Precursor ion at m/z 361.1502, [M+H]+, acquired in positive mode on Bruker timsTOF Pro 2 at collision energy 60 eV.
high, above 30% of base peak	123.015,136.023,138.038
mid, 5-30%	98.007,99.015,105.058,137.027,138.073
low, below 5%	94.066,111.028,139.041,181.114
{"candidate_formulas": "C18H21FN4OS (+2.5 ppm), C19H22FN2O2P (+7.3 ppm), C12H26ClFN4O3S (+8.6 ppm); 84 CHNOPSFCl formulas within 10 ppm", "formula": "C18H21FN4OS", "precursor_ion": "C18H22FN4OS+", "fragments": "181.114 C10H14FN2+; 138.073 C8H9FN+", "smiles": "O=C(NC(c1nccs1)C1CC1)N1CCN(c2ccccc2F)CC1", "name": "N-[cyclopropyl(1,3-thiazol-2-yl)methyl]-4-(2-fluorophenyl)piperazine-1-carboxamide"}
